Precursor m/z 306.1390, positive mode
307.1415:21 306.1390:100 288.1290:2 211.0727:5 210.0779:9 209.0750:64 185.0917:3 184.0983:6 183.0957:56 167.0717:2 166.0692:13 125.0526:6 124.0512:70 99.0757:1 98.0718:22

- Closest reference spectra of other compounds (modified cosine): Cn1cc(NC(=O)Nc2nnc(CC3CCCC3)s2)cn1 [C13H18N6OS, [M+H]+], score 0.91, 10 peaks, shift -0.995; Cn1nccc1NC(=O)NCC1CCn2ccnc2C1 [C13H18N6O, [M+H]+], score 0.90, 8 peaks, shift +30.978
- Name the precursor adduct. [M+H]+
- So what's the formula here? C14H19N5OS
- Annotated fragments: 209.0750 C10H13N2OS+, 183.0957 C9H15N2S+, 166.0692 C9H12NS+, 124.0512 C5H6N3O+, 98.0718 C4H8N3+
- Which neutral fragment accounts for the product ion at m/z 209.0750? C4H7N3
- What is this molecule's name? 5-amino-1-methyl-N-[(2-methyl-4,5,6,7-tetrahydro-1,3-benzothiazol-4-yl)methyl]-1H-pyrazole-4-carboxamide
- Proposed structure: Cc1nc2c(s1)CCCC2CNC(=O)c1cnn(C)c1N
- Instrument: Bruker timsTOF Pro 2
- Collision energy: 20 eV
- CCS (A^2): 171.4
